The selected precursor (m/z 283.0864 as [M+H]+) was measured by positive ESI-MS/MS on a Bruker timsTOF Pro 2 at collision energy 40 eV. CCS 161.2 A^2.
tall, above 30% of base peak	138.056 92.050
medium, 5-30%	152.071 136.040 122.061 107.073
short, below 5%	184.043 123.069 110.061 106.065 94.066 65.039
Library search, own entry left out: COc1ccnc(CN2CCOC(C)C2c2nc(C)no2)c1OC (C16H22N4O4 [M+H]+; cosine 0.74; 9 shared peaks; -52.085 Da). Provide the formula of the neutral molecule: C11H14N4O3S. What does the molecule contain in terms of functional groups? methoxy, thioether, pyridine. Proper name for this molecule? 3-{[(3,4-dimethoxypyridin-2-yl)methyl]sulfanyl}-4-methyl-4,5-dihydro-1H-1,2,4-triazol-5-one. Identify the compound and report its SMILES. COc1ccnc(CSc2n[nH]c(=O)n2C)c1OC.
